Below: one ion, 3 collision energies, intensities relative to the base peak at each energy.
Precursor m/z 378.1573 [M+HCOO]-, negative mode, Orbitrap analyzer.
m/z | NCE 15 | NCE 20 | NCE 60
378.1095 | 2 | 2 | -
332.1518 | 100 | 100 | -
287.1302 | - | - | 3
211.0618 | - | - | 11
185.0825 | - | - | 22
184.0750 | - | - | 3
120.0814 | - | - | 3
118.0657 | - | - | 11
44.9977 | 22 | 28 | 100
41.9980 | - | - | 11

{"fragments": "332.1518 C19H18N5O-, 211.0618 C11H7N4O-, 185.0825 C10H9N4-, 118.0657 C8H8N-, 41.9980 CNO-", "formula": "C19H19N5O", "smiles": "c1ncc(C)cc1CCC(=O)Nc1ccc(Nc2ncccn2)cc1"}
